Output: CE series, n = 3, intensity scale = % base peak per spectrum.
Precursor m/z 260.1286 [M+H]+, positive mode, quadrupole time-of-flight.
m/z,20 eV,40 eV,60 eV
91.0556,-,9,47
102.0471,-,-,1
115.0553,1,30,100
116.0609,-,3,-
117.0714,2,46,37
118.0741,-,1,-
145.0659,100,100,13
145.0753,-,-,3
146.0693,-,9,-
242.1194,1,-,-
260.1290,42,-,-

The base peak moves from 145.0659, C10H9O+, at the lowest energy to 115.0553, C9H7+, at the highest.
1. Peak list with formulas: 145.0659 C10H9O+; 117.0714 C9H9+; 115.0553 C9H7+; 91.0556 C7H7+
2. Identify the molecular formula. C15H17NO3
3. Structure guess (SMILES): O=C(O)C1CCN(C(=O)c2ccc3c(c2)CCC3)C1
